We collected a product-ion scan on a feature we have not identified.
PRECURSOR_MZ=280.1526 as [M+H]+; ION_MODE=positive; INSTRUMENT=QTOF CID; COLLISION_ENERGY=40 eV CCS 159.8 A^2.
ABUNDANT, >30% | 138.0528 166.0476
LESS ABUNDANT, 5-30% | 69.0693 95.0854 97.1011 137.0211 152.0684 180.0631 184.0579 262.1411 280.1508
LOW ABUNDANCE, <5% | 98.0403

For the [M+H]+ case the neutral comes to 280.1526 - 1.0073 = 279.1453 Da.
Elemental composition C13H20F3NO2 (+2.5 ppm, RDBE 3), picked from 13 formulas within 10 ppm.
Sub-formulas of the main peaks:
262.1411 C13H19F3NO+, loss of water (H2O)
184.0579 C6H9F3NO2+, loss of C7H12
166.0476 C6H7F3NO+, loss of C7H14O
138.0528 C5H7F3N+, loss of C8H14O2
97.1011 C7H13+, loss of C6H8F3NO2
Each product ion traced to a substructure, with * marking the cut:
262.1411 *C(=O)C1CN(CC2CCCCC2)CC1C(F)(F)F
184.0579 *N1CC(C(=O)O)C(C(F)(F)F)C1
166.0476 *C(=O)C1CN(*)CC1C(F)(F)F
138.0528 *C1CN(*)CC1C(F)(F)F
Verdict: C1C(C(=O)O)C(C(F)(F)F)CN1CC1CCCCC1 (formula C13H20F3NO2).
